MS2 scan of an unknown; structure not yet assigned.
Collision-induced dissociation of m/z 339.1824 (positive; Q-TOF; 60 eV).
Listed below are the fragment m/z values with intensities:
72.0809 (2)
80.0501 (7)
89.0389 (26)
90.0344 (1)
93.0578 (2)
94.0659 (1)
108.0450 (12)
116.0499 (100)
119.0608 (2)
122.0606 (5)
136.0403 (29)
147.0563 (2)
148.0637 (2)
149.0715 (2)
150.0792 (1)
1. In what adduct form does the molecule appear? [M+H]+
2. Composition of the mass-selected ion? C19H23N4O2+
3. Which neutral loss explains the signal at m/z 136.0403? C12H17N3
4. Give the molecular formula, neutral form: C19H22N4O2
5. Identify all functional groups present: amide, tertiary amine, nitrile, benzene ring, pyridine
6. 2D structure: Cc1ccc(C(=O)N(CCN(C)C)Cc2cccc(C#N)c2)c(=O)[nH]1
7. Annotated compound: N-[(3-cyanophenyl)methyl]-N-[2-(dimethylamino)ethyl]-6-methyl-2-oxo-1,2-dihydropyridine-3-carboxamide
